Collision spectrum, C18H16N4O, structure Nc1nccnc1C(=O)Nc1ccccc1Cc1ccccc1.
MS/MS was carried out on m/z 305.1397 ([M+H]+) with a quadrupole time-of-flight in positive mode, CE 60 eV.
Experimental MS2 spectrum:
67.0293 (77)
91.0546 (327)
94.0405 (999)
106.0656 (112)
152.0632 (204)
165.0709 (389)
180.0818 (65)
190.0671 (66)
191.0727 (54)
192.0816 (87)
193.0892 (190)
216.0815 (74)
218.0853 (56)
242.0842 (57)
269.0951 (46)
